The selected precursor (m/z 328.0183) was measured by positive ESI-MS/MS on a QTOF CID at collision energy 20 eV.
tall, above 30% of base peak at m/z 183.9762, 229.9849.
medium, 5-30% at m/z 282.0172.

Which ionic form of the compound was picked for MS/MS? [M+H]+. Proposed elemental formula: C13H14BrNO4. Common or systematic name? 2-(2-bromophenyl)-2-[(oxolan-3-yl)formamido]acetic acid. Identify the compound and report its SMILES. O=C(NC(C(=O)O)c1ccccc1Br)C1CCOC1.
